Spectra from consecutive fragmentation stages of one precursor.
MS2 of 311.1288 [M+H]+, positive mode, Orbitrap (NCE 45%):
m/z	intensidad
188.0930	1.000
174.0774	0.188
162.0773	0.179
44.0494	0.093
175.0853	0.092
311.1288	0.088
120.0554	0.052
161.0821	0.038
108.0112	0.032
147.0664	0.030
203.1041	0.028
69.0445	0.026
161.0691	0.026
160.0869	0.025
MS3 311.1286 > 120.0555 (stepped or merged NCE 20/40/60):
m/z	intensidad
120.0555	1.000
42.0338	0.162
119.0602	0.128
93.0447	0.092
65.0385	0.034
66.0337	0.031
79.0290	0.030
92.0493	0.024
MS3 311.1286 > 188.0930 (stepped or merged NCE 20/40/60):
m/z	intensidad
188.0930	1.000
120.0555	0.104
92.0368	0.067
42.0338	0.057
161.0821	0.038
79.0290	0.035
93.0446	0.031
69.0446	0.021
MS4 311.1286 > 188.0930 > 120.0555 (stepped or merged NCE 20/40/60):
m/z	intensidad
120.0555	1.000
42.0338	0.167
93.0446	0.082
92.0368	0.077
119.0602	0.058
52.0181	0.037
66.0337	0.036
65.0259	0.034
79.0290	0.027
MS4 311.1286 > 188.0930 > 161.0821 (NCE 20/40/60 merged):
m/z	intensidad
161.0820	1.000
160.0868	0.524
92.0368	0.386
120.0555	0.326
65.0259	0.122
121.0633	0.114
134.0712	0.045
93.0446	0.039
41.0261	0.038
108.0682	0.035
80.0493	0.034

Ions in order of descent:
C12H19N6O2S+ -(C6H13N3O2S)-> C6H6N3+
C12H19N6O2S+ -(C3H9NO2S)-> C9H10N5+ -(C3H4N2)-> C6H6N3+
C12H19N6O2S+ -(C3H9NO2S)-> C9H10N5+ -(CHN)-> C8H9N4+
- MolecularFormula: C12H18N6O2S
- Structure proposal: CCCS(=O)(=O)NCCNc1ccc(-n2cccn2)nn1
